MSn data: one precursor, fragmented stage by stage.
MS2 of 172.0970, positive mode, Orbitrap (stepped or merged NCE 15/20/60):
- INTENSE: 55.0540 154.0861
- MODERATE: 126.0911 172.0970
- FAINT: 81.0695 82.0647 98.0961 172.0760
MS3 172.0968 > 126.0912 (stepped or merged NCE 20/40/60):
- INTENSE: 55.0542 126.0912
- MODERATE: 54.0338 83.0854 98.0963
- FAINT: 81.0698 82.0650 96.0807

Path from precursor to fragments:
C8H14NO3+ -(CH2O2)-> C7H12NO+
1. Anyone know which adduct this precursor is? [M+H]+
2. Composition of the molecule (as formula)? C8H13NO3
3. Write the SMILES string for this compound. O=C(O)CC1CCCCNC1=O
4. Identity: 2-(2-oxoazepan-3-yl)acetic acid
